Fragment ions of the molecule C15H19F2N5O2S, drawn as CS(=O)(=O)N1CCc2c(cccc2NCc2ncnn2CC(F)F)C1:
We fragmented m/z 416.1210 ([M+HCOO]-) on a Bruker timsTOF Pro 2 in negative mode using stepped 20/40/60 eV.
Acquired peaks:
{(63.9637, 8) <O2S->,(78.9866, 63) <CH3O2S->,(85.0219, 16),(93.9975, 7) <CH4NO2S->,(249.0708, 5),(330.1032, 100) <C15H16N5O2S->,(350.1096, 61) <C15H17FN5O2S->}
Ion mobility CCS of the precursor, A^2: 188.7
